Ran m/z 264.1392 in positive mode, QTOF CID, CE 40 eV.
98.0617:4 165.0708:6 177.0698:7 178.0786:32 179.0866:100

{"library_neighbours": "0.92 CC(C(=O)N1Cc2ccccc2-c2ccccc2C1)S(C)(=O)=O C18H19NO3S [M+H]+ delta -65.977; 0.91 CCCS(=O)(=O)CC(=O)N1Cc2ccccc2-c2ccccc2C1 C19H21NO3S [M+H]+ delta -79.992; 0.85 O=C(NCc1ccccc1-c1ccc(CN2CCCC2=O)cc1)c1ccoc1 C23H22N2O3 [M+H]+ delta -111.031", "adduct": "[M+H-NH3]+", "neutral_mass": "280.1576", "formula": "C18H20N2O", "precursor_ion": "C18H18NO+", "fragments": "179.0866 C14H11+, 178.0786 C14H10+, 177.0698 C14H9+, 165.0708 C13H9+, 98.0617 C5H8NO+", "smiles": "NCCCC(=O)N1Cc2ccccc2-c2ccccc2C1"}
